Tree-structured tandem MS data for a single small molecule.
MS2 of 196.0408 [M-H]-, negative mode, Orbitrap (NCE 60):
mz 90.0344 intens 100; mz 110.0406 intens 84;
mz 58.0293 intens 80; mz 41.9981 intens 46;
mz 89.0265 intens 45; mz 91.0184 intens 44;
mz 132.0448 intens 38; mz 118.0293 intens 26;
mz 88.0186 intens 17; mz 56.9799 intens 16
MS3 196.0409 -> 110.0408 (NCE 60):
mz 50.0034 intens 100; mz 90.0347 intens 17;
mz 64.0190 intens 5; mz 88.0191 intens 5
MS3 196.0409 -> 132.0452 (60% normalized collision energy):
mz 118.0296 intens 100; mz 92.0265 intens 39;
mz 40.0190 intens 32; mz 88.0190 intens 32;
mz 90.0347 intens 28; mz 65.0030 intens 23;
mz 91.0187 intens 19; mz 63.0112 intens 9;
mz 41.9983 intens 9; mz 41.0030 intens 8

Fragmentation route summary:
C9H7FNO3- -(C3H2O3)-> C6H5FN-
C9H7FNO3- -(CHFO2)-> C8H6NO-
Q: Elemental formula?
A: C9H8FNO3
Q: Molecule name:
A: 3-acetamido-4-fluorobenzoic acid
Q: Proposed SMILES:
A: CC(=O)Nc1cc(C(=O)O)ccc1F
